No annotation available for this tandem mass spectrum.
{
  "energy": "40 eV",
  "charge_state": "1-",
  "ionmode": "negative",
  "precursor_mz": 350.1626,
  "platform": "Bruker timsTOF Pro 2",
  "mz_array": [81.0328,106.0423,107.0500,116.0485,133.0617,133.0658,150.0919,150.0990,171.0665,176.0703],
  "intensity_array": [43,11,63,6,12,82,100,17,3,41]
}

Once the [M-H]- adduct is accounted for, M = 350.1626 + 1.0073 = 351.1699 Da.
40 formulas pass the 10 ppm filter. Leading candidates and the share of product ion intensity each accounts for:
C19H21N5O2 +1.0 ppm, 100%
C16H22FN5O3 -2.3 ppm, 100%
C17H26N3O3P -3.7 ppm, 100%
C12H26N5O5P +7.7 ppm, 100%
C16H25N5O2S -8.6 ppm, 100%
Rather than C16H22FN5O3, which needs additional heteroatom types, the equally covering C19H21N5O2 is selected (+1.0 ppm, RDBE 12).
Working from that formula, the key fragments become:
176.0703 C10H10NO2-, loss of C9H10N4
171.0665 C9H7N4-, loss of C10H13NO2
150.0919 C9H12NO-, loss of C10H8N4O
133.0658 C9H9O-, loss of C10H11N5O
107.0500 C7H7O-, loss of C12H13N5O
106.0423 C5H4N3-, loss of C14H16N2O2
Annotation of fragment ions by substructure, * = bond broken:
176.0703 *C(=O)NC(C)Cc1cccc(O)c1
171.0665 *Nc1ccn(Cc2ccccn2)n1
150.0919 *NC(C)Cc1cccc(O)c1
133.0658 *C(C)Cc1cccc(O)c1
The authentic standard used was 1-[1-(3-hydroxyphenyl)propan-2-yl]-3-{1-[(pyridin-2-yl)methyl]-1H-pyrazol-3-yl}urea, C19H21N5O2, SMILES CC(Cc1cccc(O)c1)NC(=O)Nc1ccn(Cc2ccccn2)n1.
